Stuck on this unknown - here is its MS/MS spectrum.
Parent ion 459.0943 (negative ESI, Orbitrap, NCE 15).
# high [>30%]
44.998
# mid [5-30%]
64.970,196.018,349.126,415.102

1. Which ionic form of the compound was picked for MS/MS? [M+HCOO]-
2. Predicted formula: C20H16F2N4O2S
3. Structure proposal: Cc1nnc2ccc(S(=O)(=O)N(Cc3ccccc3)c3cc(F)cc(F)c3)cn12
